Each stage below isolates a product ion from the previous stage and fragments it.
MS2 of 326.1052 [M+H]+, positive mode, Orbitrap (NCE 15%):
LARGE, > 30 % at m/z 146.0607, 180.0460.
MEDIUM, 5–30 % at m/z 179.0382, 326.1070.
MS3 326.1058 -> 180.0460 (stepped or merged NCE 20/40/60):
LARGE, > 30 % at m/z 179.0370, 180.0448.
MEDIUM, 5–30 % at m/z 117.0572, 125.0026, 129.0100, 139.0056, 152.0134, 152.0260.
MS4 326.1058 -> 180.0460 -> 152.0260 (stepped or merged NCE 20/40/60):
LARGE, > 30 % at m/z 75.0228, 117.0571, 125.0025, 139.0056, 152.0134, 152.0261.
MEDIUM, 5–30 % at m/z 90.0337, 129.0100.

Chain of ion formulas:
C18H17ClN3O+ -(C9H8NO)-> C9H9ClN2+ -(CH2N)-> C8H7ClN+
{"formula": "C18H16ClN3O", "name": "[3-(4-chlorophenyl)-4,5-dihydro-1H-pyrazol-1-yl](2-methoxyphenyl)acetonitrile", "smiles": "COc1ccccc1C(C#N)N1CCC(c2ccc(Cl)cc2)=N1"}
